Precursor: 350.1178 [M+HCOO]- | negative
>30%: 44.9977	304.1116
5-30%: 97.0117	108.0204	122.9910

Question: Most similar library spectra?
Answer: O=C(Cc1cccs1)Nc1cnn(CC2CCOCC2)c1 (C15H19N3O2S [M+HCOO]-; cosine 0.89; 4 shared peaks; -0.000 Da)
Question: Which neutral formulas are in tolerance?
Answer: C15H19N3O2S (-0.7 ppm), C10H20ClN7S (+2.1 ppm), C12H17F2N3O4 (+2.9 ppm); 22 CHNOPSFCl formulas within 5 ppm
Question: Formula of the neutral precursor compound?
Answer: C15H19N3O2S
Question: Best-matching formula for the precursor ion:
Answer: C16H20N3O4S-
Question: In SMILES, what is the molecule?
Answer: O=C(Cc1ccsc1)Nc1cnn(CC2CCCCO2)c1
Question: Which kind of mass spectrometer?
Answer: Orbitrap ID-X, MSn scans merged into one pseudo-MS2
Question: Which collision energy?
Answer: NCE 15/20/40/60 merged
